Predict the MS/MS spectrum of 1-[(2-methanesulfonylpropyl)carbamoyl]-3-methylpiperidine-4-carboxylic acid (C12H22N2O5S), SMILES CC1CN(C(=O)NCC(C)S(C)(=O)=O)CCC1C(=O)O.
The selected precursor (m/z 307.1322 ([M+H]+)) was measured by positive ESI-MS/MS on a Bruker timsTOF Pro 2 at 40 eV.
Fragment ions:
77.0395: 3 C6H5+ | 79.0552: 24 C6H7+ | 81.0708: 95 C6H9+ | 82.0299: 11 C4H4NO+ | 83.0865: 4 C6H11+ | 95.0502: 4 C6H7O+ | 96.0447: 6 C5H6NO+ | 96.0813: 11 C6H10N+ | 98.0970: 57 C6H12N+ | 108.0813: 3 C7H10N+ | 109.0655: 12 C7H9O+ | 124.0763: 100 C7H10NO+ | 126.0921: 19 C7H12NO+ | 127.0758: 7 C7H11O2+ | 128.0713: 20 C6H10NO2+ | 138.0590: 8 C4H12NO2S+ | 142.0870: 31 C7H12NO2+ | 144.1029: 7 C7H14NO2+ | 152.0710: 18 C8H10NO2+ | 170.0818: 21 C8H12NO3+
Ion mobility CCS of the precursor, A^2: 167.8
